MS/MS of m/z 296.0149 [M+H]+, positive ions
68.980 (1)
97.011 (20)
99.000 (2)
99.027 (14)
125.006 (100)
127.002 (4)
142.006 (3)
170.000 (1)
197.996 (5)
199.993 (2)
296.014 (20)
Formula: C13H10ClNO3S
Smiles: Cc1cscc1C(=O)Nc1ccc(C(=O)O)c(Cl)c1
Instrument: Bruker timsTOF Pro 2
Collision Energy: 20/40/60 eV combined
Ccs: 167.8
